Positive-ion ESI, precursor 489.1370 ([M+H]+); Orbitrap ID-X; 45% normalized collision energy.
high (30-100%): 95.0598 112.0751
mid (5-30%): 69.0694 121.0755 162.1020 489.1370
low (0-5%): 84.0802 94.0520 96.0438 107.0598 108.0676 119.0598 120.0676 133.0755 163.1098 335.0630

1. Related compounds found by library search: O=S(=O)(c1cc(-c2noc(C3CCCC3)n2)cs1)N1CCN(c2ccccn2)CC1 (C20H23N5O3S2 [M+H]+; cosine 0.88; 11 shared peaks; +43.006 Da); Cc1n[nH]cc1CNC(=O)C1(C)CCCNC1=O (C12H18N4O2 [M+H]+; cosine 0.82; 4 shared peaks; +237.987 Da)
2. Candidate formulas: C21H24N6O4S2 (-0.7 ppm), C23H27F3O4S2 (-1.2 ppm), C18H25FN6O5S2 (-3.0 ppm), C19H29ClF3N2O3PS (+4.1 ppm), C12H25Cl2F3N8O5 (+4.1 ppm); 225 CHNOPSFCl formulas within 5 ppm
3. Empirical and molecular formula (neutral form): C21H24N6O4S2
4. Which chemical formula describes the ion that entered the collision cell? C21H25N6O4S2+
5. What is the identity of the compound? 1-({4-[5-(PIPERIDINE-1-CARBONYL)-1,3,4-OXADIAZOL-2-YL]THIOPHEN-2-YL}SULFONYL)-4-(PYRIDIN-2-YL)PIPERAZINE
6. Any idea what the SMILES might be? O=C(c1nnc(-c2csc(S(=O)(=O)N3CCN(c4ccccn4)CC3)c2)o1)N1CCCCC1
